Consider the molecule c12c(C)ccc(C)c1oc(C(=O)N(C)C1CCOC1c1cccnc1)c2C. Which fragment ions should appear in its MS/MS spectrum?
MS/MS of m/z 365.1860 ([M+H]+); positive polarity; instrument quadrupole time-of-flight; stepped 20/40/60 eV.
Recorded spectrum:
91.055 (4) / 116.063 (3) <C9H8+> / 130.067 (4) <C9H8N+> / 131.051 (7) <C9H7O+> / 131.086 (8) <C10H11+> / 148.077 (51) <C9H10NO+> / 187.076 (49) <C12H11O2+> / 365.188 (100) <C22H25N2O3+>
Ion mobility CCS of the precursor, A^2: 195.2
